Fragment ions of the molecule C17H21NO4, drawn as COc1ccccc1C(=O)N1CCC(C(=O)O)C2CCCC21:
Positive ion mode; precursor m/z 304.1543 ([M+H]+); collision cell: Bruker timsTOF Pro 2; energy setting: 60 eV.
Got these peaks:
77.039 100 C6H5+
135.045 73 C8H7O2+
92.026 35 C6H4O+
79.055 10 C6H7+
120.021 9 C7H4O2+
105.034 7 C7H5O+
CCS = 168.5
